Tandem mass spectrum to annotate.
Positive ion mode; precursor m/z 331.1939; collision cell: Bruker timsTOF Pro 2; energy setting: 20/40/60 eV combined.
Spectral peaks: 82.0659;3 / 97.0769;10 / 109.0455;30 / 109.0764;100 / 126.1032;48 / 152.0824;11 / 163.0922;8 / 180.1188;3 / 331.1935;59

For [M+H]+ the neutral molecule weighs 331.1939 - 1.0073 = 330.1866.
Formula: C18H23FN4O, +3.1 ppm, RDBE 9 (one of 28 candidates at 10 ppm).
MS2 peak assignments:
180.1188 C11H15FN+, loss of C7H9N3O
163.0922 C11H12F+, loss of C7H12N4O
152.0824 C7H10N3O+, loss of C11H14FN
126.1032 C6H12N3+, loss of C12H12FNO
109.0764 C6H9N2+, loss of C12H15FN2O
109.0455 C7H6F+, loss of C11H18N4O; fluorobenzyl
97.0769 C5H9N2+, loss of C13H15FN2O
Fragment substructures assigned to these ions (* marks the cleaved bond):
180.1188 *NCC1(c2ccc(F)cc2)CCC1
163.0922 *CC1(c2ccc(F)cc2)CCC1
152.0824 *C(=O)NCCc1ccnn1C
126.1032 *NCCc1ccnn1C
The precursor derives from 3-{[1-(4-fluorophenyl)cyclobutyl]methyl}-1-[2-(1-methyl-1H-pyrazol-5-yl)ethyl]urea (C18H23FN4O), SMILES Cn1nccc1CCNC(=O)NCC1(c2ccc(F)cc2)CCC1.
